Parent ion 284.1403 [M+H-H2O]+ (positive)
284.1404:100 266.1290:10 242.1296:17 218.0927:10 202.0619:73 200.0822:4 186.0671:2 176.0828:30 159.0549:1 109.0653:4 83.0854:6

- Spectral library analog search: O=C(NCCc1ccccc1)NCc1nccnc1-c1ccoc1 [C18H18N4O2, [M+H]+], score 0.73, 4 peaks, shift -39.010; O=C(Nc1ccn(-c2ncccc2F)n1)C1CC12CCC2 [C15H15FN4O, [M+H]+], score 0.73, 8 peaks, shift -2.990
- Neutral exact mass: 301.1426
- Formula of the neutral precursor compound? C16H19N3O3
- Can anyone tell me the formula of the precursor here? C16H18N3O2+
- Formula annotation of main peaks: 266.1290 C16H16N3O+, 242.1296 C14H16N3O+, 218.0927 C11H12N3O2+, 202.0619 C10H8N3O2+, 176.0828 C9H10N3O+
- Connectivity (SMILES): O=C(CC1(O)CCCC1)Nc1cccc(-n2cc[nH]c2=O)c1
- Instrument: Bruker timsTOF Pro 2
- Collision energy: 20 eV
- Collision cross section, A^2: 168.0
